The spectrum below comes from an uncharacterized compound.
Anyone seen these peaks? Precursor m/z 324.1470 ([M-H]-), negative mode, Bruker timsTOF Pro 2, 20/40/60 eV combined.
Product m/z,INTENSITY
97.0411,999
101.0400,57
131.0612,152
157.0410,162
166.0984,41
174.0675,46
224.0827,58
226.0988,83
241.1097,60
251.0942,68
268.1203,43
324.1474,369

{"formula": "C17H19N5O2", "smiles": "CCc1nc(C2CCCN2C(=O)Cc2n[nH]c3ccccc23)no1"}
